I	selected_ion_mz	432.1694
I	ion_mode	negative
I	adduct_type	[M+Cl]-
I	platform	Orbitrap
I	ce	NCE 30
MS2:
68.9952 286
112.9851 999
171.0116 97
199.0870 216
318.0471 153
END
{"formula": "C22H27N3O4", "smiles": "Cc1cc(Oc2ccncc2)ccc1NC(=O)NCC12CCC(CO)(CC1)OC2"}
